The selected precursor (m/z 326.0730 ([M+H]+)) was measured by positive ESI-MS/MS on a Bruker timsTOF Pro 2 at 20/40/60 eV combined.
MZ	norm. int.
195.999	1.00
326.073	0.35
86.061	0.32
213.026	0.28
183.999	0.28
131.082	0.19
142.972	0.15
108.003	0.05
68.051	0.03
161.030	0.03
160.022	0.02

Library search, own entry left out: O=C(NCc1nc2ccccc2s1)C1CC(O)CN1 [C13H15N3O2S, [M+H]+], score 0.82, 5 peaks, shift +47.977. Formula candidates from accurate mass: C9H19ClF3N3S2 (-1.2 ppm), C14H16ClN3O2S (+1.7 ppm), C13H16N3O3PS (+2.2 ppm); 80 CHNOPSFCl formulas within 10 ppm. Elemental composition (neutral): C14H16ClN3O2S. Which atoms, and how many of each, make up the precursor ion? C14H17ClN3O2S+. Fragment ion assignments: 213.026 C9H10ClN2S+, 195.999 C9H7ClNS+, 86.061 C4H8NO+. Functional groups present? amide, alcohol, secondary amine, benzene ring, pyrrolidine, thiazole, aryl chloride. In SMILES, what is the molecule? O=C(NCCc1nc2cc(Cl)ccc2s1)C1CC(O)CN1.
